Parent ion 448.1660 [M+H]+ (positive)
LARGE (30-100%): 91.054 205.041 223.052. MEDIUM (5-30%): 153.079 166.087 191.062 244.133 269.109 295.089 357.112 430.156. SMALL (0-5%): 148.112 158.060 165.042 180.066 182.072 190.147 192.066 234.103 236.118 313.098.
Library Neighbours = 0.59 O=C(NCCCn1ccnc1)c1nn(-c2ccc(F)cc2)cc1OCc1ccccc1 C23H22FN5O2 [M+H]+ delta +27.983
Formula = C25H22FN3O4
Fragments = 430.156 C25H21FN3O3+, 295.089 C17H12FN2O2+, 269.109 C16H14FN2O+, 205.041 C10H6FN2O2+, 191.062 C10H8FN2O+, 153.079 C8H11NO2+, 91.054 C7H7+
Smiles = COc1ccc(OC)c(NC(=O)c2nn(-c3ccc(F)cc3)cc2OCc2ccccc2)c1
Instrument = Orbitrap ID-X
Collision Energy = NCE 30
